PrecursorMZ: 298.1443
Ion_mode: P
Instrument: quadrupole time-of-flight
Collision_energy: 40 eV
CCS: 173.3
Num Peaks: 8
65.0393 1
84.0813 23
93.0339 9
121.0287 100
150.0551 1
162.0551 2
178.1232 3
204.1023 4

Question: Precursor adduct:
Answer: [M+H]+
Question: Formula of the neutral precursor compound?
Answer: C18H19NO3
Question: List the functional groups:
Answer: amide; phenol; benzene ring; piperidine
Question: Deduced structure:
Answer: O=C(c1ccccc1O)N1CCC(Oc2ccccc2)CC1
